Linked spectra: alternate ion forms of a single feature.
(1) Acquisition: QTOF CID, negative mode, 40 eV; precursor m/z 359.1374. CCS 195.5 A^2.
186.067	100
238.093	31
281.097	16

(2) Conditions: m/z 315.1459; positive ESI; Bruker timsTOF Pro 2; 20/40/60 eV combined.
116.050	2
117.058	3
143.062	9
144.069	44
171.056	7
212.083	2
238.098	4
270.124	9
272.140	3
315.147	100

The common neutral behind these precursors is 314.1392 from 359.1374 as [M+HCOO]-, 314.1386 from 315.1459 as [M+H]+.
Formula: C16H18N4O3
Fragments: from the [M+HCOO]- precursor, 186.067 C10H8N3O-
Smiles: COC1CC(C(N)=O)N(C(=O)c2ccc(-n3ccnc3)cc2)C1
